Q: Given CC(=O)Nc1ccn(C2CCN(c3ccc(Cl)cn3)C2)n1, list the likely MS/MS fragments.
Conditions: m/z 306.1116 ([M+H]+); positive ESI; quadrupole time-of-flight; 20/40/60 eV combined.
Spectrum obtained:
76.018(7%);
111.995(53%);
131.061(5%);
139.006(10%);
145.076(7%);
153.022(15%);
165.022(11%);
166.029(20%);
179.037(13%);
181.053(100%);
264.102(6%);
288.102(7%);
306.112(84%)
Collision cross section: 163.6
